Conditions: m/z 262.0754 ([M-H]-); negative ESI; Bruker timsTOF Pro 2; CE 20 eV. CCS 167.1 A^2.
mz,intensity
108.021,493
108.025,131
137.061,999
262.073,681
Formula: C13H14ClN3O
Smiles: CCC(=O)Nc1cnn(Cc2ccc(Cl)cc2)c1
